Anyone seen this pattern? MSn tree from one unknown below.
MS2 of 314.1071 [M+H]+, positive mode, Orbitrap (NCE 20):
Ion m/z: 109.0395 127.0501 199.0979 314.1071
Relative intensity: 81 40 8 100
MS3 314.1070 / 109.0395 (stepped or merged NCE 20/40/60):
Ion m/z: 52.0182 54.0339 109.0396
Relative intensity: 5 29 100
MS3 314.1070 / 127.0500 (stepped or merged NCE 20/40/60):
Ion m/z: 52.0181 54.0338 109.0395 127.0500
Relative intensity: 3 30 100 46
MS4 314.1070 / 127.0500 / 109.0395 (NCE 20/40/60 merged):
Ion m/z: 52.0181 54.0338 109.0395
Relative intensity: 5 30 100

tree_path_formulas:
C15H16N5OS+, minus C10H11N3S gives C5H5N2O+
State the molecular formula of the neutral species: C15H15N5OS
Connectivity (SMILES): Cc1csc(Nc2ccc(NC(=O)c3ccn(C)n3)cc2)n1
